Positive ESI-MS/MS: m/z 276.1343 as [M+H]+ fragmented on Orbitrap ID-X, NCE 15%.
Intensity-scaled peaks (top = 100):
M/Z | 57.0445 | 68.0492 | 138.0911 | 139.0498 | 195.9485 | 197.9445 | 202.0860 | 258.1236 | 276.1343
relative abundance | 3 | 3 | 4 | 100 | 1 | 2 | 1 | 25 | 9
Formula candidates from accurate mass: C14H17N3O3 (+0.1 ppm), C11H21ClF3NO (+2.4 ppm), C10H21F3NO2P (+3.0 ppm), C8H18N7O2P (+3.9 ppm); 10 CHNOPSFCl formulas within 5 ppm. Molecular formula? C14H17N3O3. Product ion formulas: 258.1236 C14H16N3O2+; 139.0498 C6H7N2O2+; 138.0911 C8H12NO+; 57.0445 C2H5N2+. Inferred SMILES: c1(O)ccc(CC)cc1NC(=O)CCc1nc(C)no1.
